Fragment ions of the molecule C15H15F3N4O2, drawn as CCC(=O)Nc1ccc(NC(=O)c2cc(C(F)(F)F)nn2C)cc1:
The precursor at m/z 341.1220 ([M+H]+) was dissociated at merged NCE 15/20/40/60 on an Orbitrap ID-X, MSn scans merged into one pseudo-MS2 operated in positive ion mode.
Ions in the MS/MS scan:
341.121	13	C15H16F3N4O2+
321.116	52	C15H15F2N4O2+
317.124	100
299.114	9
177.027	15	C6H4F3N2O+
173.071	76	C10H9N2O+
149.052	10
135.055	11	C7H7N2O+
131.041	61	C5H5F2N2+
109.040	40	C5H5N2O+
107.060	53	C6H7N2+
98.096	21
91.054	31
81.070	11
81.045	19	C4H5N2+
57.033	11	C3H5O+
54.034	10	C3H4N+
